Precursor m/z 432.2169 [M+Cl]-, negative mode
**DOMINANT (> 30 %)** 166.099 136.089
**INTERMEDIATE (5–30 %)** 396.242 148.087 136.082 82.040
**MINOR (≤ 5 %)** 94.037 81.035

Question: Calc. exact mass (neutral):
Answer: 397.2478
Question: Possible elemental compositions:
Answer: C22H31N5O2 (-0.7 ppm), C14H35N7O4S (+0.9 ppm), C14H33ClFN9O (-1.4 ppm), C19H40FNO2S2 (-2.4 ppm), C22H36FNO2S (+6.1 ppm); 37 CHNOPSFCl formulas within 10 ppm
Question: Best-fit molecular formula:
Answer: C22H31N5O2
Question: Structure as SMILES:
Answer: CC(C)(CNC(=O)Nc1ccnn1CC1CCOC1)N1CCc2ccccc2C1
Question: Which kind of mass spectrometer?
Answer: Bruker timsTOF Pro 2
Question: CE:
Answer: 40 eV
Question: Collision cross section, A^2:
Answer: 207.6
